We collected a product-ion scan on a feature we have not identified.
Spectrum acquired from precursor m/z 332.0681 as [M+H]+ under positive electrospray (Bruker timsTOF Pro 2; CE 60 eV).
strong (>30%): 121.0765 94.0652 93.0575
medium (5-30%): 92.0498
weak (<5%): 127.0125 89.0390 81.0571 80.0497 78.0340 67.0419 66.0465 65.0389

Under [M+H]+, neutral M equals 332.0681 - 1.0073 = 331.0608 Da.
Of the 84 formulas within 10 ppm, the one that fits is C13H12F3N3O2S (+1.8 ppm, RDBE 8).
Going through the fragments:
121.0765 C7H9N2+, loss of C6H4F3NO2S
94.0652 C6H8N+, loss of C7H5F3N2O2S
93.0575 C6H7N+, loss of C7H6F3N2O2S
92.0498 C6H6N+, loss of C7H7F3N2O2S
80.0497 C5H6N+, loss of C8H7F3N2O2S
Q: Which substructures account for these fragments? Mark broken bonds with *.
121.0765 *N(C)c1cccc(C)n1
94.0652 *c1cccc(C)n1
93.0575 *c1cccc(C)n1
92.0498 *c1cccc(C)n1
Record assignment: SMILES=Cc1cccc(N(C)S(=O)(=O)c2ccc(C(F)(F)F)nc2)n1; formula=C13H12F3N3O2S
